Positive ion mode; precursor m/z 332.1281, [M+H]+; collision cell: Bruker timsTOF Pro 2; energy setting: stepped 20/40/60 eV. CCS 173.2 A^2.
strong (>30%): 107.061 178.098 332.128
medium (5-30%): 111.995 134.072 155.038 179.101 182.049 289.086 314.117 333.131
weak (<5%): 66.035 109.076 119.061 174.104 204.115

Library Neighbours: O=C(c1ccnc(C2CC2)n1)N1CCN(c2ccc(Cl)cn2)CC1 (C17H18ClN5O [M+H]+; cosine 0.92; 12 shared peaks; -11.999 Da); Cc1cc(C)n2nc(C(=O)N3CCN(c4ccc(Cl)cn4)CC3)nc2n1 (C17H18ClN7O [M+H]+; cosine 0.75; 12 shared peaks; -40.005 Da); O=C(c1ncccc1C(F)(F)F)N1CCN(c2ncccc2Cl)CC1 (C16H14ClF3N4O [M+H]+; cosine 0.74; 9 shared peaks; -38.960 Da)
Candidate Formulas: C11H15F2N7O3 (+1.1 ppm), C10H22FN3O6S (-1.5 ppm), C16H18ClN5O (+2.5 ppm), C13H28Cl2NO2P (-8.0 ppm); 60 CHNOPSFCl formulas within 10 ppm
Formula: C16H18ClN5O
Fragments: 314.117 C16H17ClN5+, 289.086 C14H14ClN4O+, 182.049 C8H9ClN3+, 178.098 C9H12N3O+, 155.038 C7H8ClN2+, 134.072 C7H8N3+, 111.995 C5H3ClN+, 107.061 C6H7N2+
Smiles: Cc1cc(C(=O)N2CCN(c3ccc(Cl)cn3)CC2)nc(C)n1
